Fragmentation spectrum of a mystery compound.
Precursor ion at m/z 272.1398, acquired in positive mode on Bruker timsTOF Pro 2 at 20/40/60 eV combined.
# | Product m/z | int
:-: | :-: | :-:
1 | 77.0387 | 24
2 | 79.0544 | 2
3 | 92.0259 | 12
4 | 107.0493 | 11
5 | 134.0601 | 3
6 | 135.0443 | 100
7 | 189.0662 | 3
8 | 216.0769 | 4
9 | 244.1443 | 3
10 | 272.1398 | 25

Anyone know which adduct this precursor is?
[M+H]+
Neutral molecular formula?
C15H17N3O2
SMILES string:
COc1ccc(-c2nc(C#N)c(NCC(C)C)o2)cc1
